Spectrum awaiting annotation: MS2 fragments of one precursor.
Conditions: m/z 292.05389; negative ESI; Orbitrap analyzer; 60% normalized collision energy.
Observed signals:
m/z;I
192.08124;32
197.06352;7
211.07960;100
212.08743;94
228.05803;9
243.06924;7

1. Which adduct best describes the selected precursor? [M-H]-
2. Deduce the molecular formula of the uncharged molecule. C15H13ClFNO2
3. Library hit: Lumiracoxib
4. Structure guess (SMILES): Cc1ccc(Nc2c(F)cccc2Cl)c(CC(=O)O)c1
